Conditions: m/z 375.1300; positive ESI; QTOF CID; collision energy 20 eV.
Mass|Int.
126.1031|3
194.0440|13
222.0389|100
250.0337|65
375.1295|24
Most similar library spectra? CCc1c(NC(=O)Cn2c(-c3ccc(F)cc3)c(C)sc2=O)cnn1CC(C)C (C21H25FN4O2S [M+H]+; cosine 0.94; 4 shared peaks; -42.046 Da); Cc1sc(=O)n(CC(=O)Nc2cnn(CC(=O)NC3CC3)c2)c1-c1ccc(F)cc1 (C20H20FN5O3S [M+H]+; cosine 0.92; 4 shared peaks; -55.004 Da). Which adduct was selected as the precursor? [M+H]+. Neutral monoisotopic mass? 374.1213. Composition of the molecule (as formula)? C18H19FN4O2S. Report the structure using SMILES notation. CCc1nn(C)cc1NC(=O)Cn1c(-c2ccc(F)cc2)c(C)sc1=O.
